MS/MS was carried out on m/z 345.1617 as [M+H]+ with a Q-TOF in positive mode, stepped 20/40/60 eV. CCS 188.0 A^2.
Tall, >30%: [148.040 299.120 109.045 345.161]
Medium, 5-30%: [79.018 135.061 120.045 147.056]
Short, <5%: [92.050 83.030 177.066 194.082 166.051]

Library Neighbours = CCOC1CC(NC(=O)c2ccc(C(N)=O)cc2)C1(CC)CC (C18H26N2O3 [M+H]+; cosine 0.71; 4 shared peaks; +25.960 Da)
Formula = C19H21FN2O3
Groups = ester; amide; benzene ring; aryl fluoride
Smiles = CCOC(=O)c1[nH]c(C)c(C(=O)N2CC(c3cccc(F)c3)C2)c1C
Name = ethyl 4-[3-(3-fluorophenyl)azetidine-1-carbonyl]-3,5-dimethyl-1H-pyrrole-2-carboxylate
